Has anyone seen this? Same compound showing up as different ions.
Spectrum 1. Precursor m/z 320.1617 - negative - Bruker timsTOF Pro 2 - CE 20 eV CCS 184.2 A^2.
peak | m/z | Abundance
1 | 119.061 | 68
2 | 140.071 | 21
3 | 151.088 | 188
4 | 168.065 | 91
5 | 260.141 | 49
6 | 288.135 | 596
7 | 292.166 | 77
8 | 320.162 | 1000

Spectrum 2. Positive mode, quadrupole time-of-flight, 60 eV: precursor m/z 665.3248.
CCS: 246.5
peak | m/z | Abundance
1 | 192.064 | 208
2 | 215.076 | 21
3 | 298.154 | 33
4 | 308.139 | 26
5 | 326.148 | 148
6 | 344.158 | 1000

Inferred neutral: 321.1690 from 320.1617 as [M-H]-; 321.1678 from 665.3248 as [2M+Na]+
{"formula": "C16H23N3O4", "fragments": "from the [2M+Na]+ precursor, 344.158 C16H23N3NaO4+; 326.148 C16H21N3NaO3+; 298.154 C15H21N3NaO2+; 192.064 C8H11NNaO3+", "smiles": "COCCc1ccnc(NC(=O)CN2CCCCC(O)C2=O)c1"}
